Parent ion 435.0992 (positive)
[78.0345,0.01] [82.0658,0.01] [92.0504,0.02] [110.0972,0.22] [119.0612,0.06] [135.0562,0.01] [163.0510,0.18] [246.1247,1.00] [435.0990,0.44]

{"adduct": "[M+H]+", "neutral_mass": "434.0912", "candidate_formulas": "C16H15FN8O4S (-0.4 ppm), C20H20Cl2N4O3 (+1.6 ppm), C10H19F5N4O7S (+5.7 ppm), C11H23Cl2F3N4O6 (-6.3 ppm), C16H15ClF4N6O2 (+8.8 ppm); 308 CHNOPSFCl formulas within 10 ppm", "formula": "C20H20Cl2N4O3", "fragments": "163.0510 C8H7N2O2+; 119.0612 C7H7N2+; 110.0972 C7H12N+", "smiles": "O=C(Nc1ccc(Cl)c(Cl)c1)C1CCCCN1CCn1c(=O)oc2cccnc21", "name": "N-(3,4-dichlorophenyl)-1-(2-{2-oxo-2H,3H-[1,3]oxazolo[4,5-b]pyridin-3-yl}ethyl)piperidine-2-carboxamide", "instrument": "Bruker timsTOF Pro 2", "collision_energy": "stepped 20/40/60 eV", "ccs": "196.4"}
